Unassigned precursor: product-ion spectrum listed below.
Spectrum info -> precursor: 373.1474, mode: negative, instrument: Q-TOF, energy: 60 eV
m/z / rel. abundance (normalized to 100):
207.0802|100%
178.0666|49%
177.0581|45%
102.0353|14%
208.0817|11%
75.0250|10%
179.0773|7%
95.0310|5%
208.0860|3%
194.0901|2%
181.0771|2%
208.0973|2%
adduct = [M-H]-
formula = C22H19FN4O
name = N-[(2-fluorophenyl)methyl]-1,3-dimethyl-6-phenyl-1H-pyrazolo[3,4-b]pyridine-4-carboxamide
smiles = C(=O)(NCc1ccccc1F)c1cc(-c2ccccc2)nc2c1c(C)nn2C
